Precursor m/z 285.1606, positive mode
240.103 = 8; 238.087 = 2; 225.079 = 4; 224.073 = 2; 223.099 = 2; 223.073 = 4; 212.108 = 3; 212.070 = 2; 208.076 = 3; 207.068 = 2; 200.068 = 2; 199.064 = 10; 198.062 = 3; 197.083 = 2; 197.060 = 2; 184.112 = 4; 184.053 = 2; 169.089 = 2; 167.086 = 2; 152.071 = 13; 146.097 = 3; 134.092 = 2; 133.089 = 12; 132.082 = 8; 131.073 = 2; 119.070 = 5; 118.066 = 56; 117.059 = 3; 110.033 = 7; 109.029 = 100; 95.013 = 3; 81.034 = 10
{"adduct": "[M+H]+", "neutral_mass": "284.1525", "formula": "C17H20N2O2", "precursor_ion": "C17H21N2O2+", "fragments": "152.071 C8H10NO2+; 133.089 C9H11N+; 118.066 C8H8N+; 109.029 C6H5O2+; 81.034 C5H5O+", "groups": "amide; aniline nitrogen; benzene ring; furan", "smiles": "CCNC(=O)c1ccoc1CN1c2ccccc2CC1C", "instrument": "Bruker timsTOF Pro 2", "collision_energy": "40 eV", "ccs": "164.6"}
